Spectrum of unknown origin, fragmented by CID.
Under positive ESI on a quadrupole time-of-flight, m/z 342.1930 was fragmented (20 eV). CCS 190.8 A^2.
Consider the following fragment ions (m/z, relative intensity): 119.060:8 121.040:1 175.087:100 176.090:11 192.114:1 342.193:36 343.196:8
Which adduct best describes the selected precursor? [M+H]+. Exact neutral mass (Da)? 341.1852. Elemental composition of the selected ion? C18H24N5O2+. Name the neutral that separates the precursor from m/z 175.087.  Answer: C8H13N3O. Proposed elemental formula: C18H23N5O2. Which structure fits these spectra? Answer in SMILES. COC1CC(c2ncc[nH]2)N(C(=O)c2ccc(NCC3CC3)nc2)C1.
